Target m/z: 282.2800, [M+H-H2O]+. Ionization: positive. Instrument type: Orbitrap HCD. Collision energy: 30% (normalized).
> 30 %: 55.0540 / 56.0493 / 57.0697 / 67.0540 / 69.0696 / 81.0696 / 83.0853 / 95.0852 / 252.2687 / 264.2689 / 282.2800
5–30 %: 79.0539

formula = C18H37NO2
name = sphingosine
smiles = CCCCCCCCCCCCCC=CC(O)C(N)CO
